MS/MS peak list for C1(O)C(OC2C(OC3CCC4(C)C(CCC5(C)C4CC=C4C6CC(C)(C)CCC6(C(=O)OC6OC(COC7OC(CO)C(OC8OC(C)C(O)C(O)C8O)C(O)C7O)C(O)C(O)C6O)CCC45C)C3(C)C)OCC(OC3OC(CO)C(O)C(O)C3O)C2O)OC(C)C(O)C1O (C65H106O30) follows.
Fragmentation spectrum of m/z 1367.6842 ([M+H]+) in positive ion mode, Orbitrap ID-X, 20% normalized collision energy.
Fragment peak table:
strong (>30%): 129.0540 [C6H9O3+] 293.1225 [C12H21O8+] 279.1071 [C11H19O8+] 309.1173 [C12H21O9+] 85.0279 [C4H5O2+] 147.0646 [C6H11O4+] 273.0967 [C12H17O7+] 111.0436 [C6H7O2+] 439.3561 295.1019 [C11H19O9+] 239.0915 243.0862 [C11H15O6+] 145.0488 [C6H9O4+]
medium (5-30%): 127.0383 [C6H7O3+] 259.0812 [C11H15O7+] 225.0754 163.0598 [C6H11O5+] 275.1126 [C12H19O7+] 257.1021 255.0861
